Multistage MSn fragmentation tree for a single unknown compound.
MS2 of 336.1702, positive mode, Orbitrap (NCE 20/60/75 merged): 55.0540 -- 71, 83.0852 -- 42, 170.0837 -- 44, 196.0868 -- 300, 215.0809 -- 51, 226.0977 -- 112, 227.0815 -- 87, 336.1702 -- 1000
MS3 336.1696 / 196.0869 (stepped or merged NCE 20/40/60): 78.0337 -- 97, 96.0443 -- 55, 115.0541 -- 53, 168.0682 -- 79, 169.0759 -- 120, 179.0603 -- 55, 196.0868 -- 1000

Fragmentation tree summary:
C20H22N3O2+, minus C8H12O2 gives C12H10N3+
- State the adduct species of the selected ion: [M+H]+
- Which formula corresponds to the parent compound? C20H21N3O2
- Proposed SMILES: Cc1c(NC(=O)C2CCCCC2)cccc1-c1nc2ncccc2o1
